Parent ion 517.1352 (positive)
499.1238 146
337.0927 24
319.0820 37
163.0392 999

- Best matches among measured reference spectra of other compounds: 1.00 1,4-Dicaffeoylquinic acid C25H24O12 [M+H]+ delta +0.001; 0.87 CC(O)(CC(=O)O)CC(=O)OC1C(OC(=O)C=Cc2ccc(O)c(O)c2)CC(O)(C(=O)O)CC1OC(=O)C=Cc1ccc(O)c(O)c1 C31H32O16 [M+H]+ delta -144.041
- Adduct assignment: [M+H]+
- Possible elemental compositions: C27H18F6N2O2 (+1.3 ppm), C25H24O12 (+2.2 ppm), C15H23ClF2N8O8 (-3.1 ppm), C18H30ClF4O8P (-4.6 ppm), C21H24Cl2F2N6O3 (+4.7 ppm); 283 CHNOPSFCl formulas within 5 ppm
- Formula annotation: C25H24O12
- Major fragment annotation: 499.1238 C25H23O11+; 319.0820 C16H15O7+; 163.0392 C9H7O3+
- Equivalents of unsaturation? 14
- Biosynthetic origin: Shikimates and Phenylpropanoids / Phenylpropanoids (C6-C3) / Cinnamic acids and derivatives
- Translate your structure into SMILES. OC(=O)C1(O)CC(OC(=O)C=Cc2ccc(O)c(O)c2)C(O)C(OC(=O)C=Cc2ccc(O)c(O)c2)C1
- Name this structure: Dicaffeoylquinic acid
- Family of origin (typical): Asteraceae
- MS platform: Orbitrap ID-X
- Which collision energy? 15% (normalized)
